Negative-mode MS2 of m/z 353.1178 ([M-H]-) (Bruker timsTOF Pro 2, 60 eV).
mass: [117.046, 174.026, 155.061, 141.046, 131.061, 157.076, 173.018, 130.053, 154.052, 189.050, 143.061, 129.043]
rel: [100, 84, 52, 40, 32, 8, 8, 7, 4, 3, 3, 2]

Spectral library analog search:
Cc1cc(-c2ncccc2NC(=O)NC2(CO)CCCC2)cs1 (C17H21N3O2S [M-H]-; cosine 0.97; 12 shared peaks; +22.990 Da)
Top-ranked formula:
C17H18N6OS
Peak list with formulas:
189.050 C10H9N2S-, 174.026 C9H6N2S-, 173.018 C9H5N2S-
What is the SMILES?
Cc1cc(-c2ncccc2NC(=O)NC2CCc3ncnn3C2)cs1
